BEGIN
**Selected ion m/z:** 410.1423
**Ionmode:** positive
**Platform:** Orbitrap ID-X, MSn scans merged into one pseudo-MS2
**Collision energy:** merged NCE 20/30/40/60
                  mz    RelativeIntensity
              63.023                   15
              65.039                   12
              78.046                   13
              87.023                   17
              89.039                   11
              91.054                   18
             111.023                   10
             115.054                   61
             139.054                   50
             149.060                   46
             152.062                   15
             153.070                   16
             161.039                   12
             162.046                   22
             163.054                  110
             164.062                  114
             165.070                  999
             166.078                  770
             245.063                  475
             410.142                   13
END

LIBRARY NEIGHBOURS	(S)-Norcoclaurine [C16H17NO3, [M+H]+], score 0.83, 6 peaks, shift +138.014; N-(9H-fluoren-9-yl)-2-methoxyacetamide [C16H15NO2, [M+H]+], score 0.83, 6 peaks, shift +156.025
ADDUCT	[M+H]+
CANDIDATE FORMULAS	C23H23NO4S (+0.6 ppm), C14H22F6N3O2P (-0.9 ppm), C23H21ClFN3O (-1.7 ppm), C17H26Cl2F5N (-3.0 ppm); 81 CHNOPSFCl formulas within 5 ppm
FORMULA	C23H23NO4S
FRAGMENTS	245.063 C14H13O2S+, 166.078 C13H10+, 165.070 C13H9+, 164.062 C13H8+, 163.054 C13H7+
SMILES	COc1ccc(C)cc1C(=O)NC(c1ccccc1)c1cccc(S(C)(=O)=O)c1
